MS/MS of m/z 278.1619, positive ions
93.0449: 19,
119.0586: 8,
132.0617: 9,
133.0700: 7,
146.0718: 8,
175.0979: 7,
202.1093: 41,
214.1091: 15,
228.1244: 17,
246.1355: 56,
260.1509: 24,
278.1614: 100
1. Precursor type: [M+H]+
2. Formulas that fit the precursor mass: C10H20FN5O3 (-1.4 ppm), C13H19N5O2 (+2.7 ppm), C8H20ClN9 (+5.8 ppm), C8H19F4N5O (+7.4 ppm), C10H23N5O2S (-9.5 ppm); 9 CHNOPSFCl formulas within 10 ppm
3. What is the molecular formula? C13H19N5O2
4. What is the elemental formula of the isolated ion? C13H20N5O2+
5. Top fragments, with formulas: 260.1509 C13H18N5O+, 246.1355 C12H16N5O+, 202.1093 C10H12N5+
6. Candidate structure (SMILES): COCC(O)CN(C)c1ccc(-n2ccc(C)n2)nn1
7. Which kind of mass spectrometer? Bruker timsTOF Pro 2
8. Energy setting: stepped 20/40/60 eV
9. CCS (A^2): 164.4
